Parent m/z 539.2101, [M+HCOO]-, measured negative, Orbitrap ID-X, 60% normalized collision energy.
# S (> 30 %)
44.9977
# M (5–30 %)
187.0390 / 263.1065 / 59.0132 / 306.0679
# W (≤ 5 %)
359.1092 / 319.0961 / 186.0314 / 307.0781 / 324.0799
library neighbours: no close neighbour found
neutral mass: 494.2116
candidate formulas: C26H32F2O7 (+0.6 ppm), C15H31N10O7P (+0.8 ppm), C20H39ClF3N2O2PS (+1.7 ppm), C20H33F6N2O3P (-2.8 ppm), C25H35F5S2 (+3.8 ppm); 150 CHNOPSFCl formulas within 5 ppm
formula: C26H32F2O7
fragments: 59.0132 C2H3O2-; 44.9977 CHO2-
groups: ester, ketone, alcohol, steroid-type tetracycle
smiles: CC(=O)OCC(=O)C12OC(C)(C)OC1CC1C3CC(F)C4=CC(=O)C=CC4(C)C3(F)C(O)CC12C
name: fluocinonide
